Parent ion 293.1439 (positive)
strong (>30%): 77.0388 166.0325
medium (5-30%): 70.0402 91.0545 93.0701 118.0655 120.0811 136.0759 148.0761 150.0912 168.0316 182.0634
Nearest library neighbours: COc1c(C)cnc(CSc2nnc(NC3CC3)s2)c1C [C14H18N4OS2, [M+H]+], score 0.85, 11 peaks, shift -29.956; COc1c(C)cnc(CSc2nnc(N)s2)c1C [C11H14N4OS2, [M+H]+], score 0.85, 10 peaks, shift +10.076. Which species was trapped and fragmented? [M+H]+. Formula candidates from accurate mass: C9H15F3N8 (-1.9 ppm), C8H19F3N4O4 (+2.7 ppm), C14H20N4OS (+2.9 ppm), C16H18F2N2O (-7.2 ppm); 24 CHNOPSFCl formulas within 10 ppm. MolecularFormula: C14H20N4OS. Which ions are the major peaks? 182.0634 C9H12NOS+, 166.0325 C8H8NOS+, 148.0761 C9H10NO+, 136.0759 C8H10NO+, 120.0811 C8H10N+, 118.0655 C8H8N+, 91.0545 C7H7+, 70.0402 C2H4N3+. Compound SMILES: COc1c(C)cnc(CSc2nncn2C(C)C)c1C. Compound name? 4-methoxy-3,5-dimethyl-2-({[4-(propan-2-yl)-4H-1,2,4-triazol-3-yl]sulfanyl}methyl)pyridine. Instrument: Bruker timsTOF Pro 2. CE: 60 eV. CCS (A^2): 168.7.
